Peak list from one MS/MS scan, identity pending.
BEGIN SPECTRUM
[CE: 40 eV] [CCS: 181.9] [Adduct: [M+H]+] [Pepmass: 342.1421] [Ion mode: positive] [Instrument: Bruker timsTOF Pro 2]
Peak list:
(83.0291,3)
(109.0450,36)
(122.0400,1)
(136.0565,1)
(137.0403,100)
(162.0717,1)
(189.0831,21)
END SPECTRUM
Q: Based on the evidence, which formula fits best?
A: C19H17F2N3O
Q: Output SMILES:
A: O=C(NCCc1ccn(-c2ccc(F)cc2)n1)c1ccc(CF)cc1
